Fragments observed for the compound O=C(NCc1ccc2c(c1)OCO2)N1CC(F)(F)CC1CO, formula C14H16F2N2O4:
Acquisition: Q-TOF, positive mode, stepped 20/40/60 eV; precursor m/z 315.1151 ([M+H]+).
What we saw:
Ion m/z: 135.0446, 138.0729, 77.0388, 120.0623, 164.0522, 193.0787, 105.0339, 315.1154, 79.0542, 100.0560, 80.0496
rel. int.: 100.0, 49.3, 15.5, 13.4, 10.9, 8.7, 7.3, 6.9, 5.1, 4.5, 3.1
ann: C8H7O2+, C5H10F2NO+, C6H5+, C5H8F2N+, C6H8F2NO2+, C7H11F2N2O2+, C7H5O+, C14H17F2N2O4+, C6H7+, C5H7FN+, C5H6N+
Ion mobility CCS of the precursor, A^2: 172.4
